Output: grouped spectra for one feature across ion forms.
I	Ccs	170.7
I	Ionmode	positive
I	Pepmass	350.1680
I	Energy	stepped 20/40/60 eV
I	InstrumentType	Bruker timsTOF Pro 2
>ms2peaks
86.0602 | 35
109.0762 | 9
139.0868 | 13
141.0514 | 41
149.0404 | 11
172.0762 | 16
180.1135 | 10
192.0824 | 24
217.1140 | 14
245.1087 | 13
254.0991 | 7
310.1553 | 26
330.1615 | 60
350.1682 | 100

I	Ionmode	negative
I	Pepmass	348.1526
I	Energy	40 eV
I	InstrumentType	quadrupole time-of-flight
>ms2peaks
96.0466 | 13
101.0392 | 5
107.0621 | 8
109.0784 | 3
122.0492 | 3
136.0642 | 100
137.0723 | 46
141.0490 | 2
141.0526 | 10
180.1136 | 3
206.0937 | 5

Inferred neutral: 349.1607 from 350.1680 as [M+H]+, 349.1599 from 348.1526 as [M-H]-
Which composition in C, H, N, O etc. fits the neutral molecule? C18H21F2N3O2
Major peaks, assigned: from the [M-H]- precursor, 206.0937 C10H12N3O2-; 141.0526 C8H7F2-; 137.0723 C7H9N2O-; 136.0642 C7H8N2O-; 101.0392 C8H5-
Best-matching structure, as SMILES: Cc1n[nH]c(C)c1C1COCCN1C(=O)Cc1cccc(C(F)F)c1
